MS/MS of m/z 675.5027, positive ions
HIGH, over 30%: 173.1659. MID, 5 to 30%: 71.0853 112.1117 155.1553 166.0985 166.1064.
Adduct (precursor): [2M+H]+. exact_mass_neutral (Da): 337.2478. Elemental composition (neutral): C17H31N5O2. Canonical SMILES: CCn1nc(C)c(NC(=O)N2CCN(CC(C)(C)O)CC2C)c1C. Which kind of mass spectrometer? Bruker timsTOF Pro 2. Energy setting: 60 eV. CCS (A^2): 282.9.
